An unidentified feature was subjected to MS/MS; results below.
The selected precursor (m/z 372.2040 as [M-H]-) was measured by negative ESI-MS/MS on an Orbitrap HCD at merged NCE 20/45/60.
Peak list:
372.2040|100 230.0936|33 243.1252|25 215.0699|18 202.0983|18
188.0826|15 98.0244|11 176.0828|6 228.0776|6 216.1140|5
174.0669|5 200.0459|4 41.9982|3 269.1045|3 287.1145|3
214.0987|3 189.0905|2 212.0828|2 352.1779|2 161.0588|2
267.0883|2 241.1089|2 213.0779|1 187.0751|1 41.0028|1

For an [M-H]- ion, the uncharged species has mass 372.2040 + 1.0073 = 373.2113 Da.
Within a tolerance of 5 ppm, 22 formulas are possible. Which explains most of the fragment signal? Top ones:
C19H27N5O3 -0.3 ppm, 98%
C10H29FN9O3P -0.6 ppm, 76%
C11H31N7O5S +1.4 ppm, 63%
C13H28N9O2P +2.5 ppm, 56%
best_formula=C19H27N5O3 ppm_error=-0.3 rdbe=9
Explaining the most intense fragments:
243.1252 C13H15N4O-, loss of C6H11NO2
230.0936 C12H12N3O2-, loss of C7H14N2O
215.0699 C11H9N3O2-, loss of C8H17N2O
202.0983 C11H12N3O-, loss of C8H14N2O2
188.0826 C10H10N3O-, loss of C9H16N2O2
Suggested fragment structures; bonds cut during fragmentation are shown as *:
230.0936 *C(=O)CCc1c(C)c2c(C)nn(C)c2[nH]c1=O
202.0983 *CCc1c(C)c2c(C)nn(C)c2[nH]c1=O
188.0826 *Cc1c(C)c2c(C)nn(C)c2[nH]c1=O
The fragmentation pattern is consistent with Cc1nn(C)c2[nH]c(=O)c(CCC(=O)NCC(=O)N3CCCCC3)c(C)c12, formula C19H27N5O3.
